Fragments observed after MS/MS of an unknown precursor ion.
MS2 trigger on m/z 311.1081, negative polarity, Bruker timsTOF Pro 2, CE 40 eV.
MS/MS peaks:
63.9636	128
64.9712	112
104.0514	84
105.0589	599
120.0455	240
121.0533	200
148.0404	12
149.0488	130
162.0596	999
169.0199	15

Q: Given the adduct [M-H]-, what is the neutral mass? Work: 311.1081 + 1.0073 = 312.1154 Da.
10 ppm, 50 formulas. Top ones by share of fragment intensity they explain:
C12H14F2N6O2 +2.4 ppm, 90%
C14H20N2O4S +3.2 ppm, 100%
C7H15ClF2N10 +5.1 ppm, 90%
C15H13FN6O +6.1 ppm, 90%
C8H21N6O3PS +6.5 ppm, 100%
Tie-break: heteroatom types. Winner C14H20N2O4S (+3.2 ppm, RDBE 6); runner-up C8H21N6O3PS needs more element kinds.
What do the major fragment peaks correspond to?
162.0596 C6H12NO2S-, loss of C8H7NO2
149.0488 C8H7NO2-, loss of C6H12NO2S
121.0533 C7H7NO-, loss of C7H12NO3S
120.0455 C7H6NO-, loss of C7H13NO3S
105.0589 C7H7N-, loss of C7H12NO4S
104.0514 C7H6N-, loss of C7H13NO4S
64.9712 HO2S-, loss of C14H18N2O2
63.9636 O2S-, loss of C14H19N2O2
Fragment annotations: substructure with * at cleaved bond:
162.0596 *S(=O)(=O)N1CCCC(C)C1
149.0488 *N(C)c1ccc(C(=O)O)cc1
105.0589 *c1ccc(N(*)C)cc1
104.0514 *c1ccc(N(*)C)cc1
Record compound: 4-{methyl[(3-methylpiperidin-1-yl)sulfonyl]amino}benzoic acid [C14H20N2O4S] CC1CCCN(S(=O)(=O)N(C)c2ccc(C(=O)O)cc2)C1
